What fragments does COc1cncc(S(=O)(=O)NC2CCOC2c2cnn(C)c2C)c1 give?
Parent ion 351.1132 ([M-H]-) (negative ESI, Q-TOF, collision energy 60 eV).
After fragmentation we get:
>30%: m/z 120.045, 108.044, 93.021
5-30%: m/z 172.006, 107.036, 81.020, 64.970
<5%: m/z 123.055, 119.037, 110.024, 108.988
